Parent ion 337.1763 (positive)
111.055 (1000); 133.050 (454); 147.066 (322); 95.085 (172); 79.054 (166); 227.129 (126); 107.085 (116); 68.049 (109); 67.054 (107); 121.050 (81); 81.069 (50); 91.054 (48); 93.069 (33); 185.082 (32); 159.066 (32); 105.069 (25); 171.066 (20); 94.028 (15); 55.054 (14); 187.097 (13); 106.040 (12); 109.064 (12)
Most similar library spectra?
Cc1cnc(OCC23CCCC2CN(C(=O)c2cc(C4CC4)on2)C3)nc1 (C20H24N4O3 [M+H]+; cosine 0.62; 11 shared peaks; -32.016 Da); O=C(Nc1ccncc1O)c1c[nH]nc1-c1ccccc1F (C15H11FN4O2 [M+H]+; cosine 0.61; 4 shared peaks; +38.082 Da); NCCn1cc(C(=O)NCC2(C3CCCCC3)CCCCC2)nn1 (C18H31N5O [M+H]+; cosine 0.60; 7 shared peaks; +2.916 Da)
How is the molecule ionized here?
[M+H]+
Anyone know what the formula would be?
C18H20N6O
Deduced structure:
Cc1ccnc(OCC23CCCC2CN(c2nccc(C#N)n2)C3)n1
Instrument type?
Orbitrap ID-X
Which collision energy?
60% (normalized)
